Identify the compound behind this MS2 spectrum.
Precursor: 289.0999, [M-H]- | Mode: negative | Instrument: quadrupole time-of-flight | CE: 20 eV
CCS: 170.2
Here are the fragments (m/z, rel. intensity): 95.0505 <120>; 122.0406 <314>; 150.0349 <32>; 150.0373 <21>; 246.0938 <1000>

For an [M-H]- ion, the uncharged species has mass 289.0999 + 1.0073 = 290.1072 Da.
41 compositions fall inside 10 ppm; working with C15H15FN2O3 (+1.7 ppm; RDBE 9).
Going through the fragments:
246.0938 C14H13FNO2-, loss of isocyanic acid (CHNO)
122.0406 C7H5FN-, loss of C8H9NO3
95.0505 C6H7O-, loss of C9H7FN2O2
Substructure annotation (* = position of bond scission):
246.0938 *C(NC(=O)c1oc(C)cc1C)c1ccc(F)cc1
122.0406 *NC(*)c1ccc(F)cc1
95.0505 *c1oc(C)cc1C
Compound: 2-[(3,5-dimethylfuran-2-yl)formamido]-2-(4-fluorophenyl)acetamide. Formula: C15H15FN2O3. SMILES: Cc1cc(C)c(C(=O)NC(C(N)=O)c2ccc(F)cc2)o1.
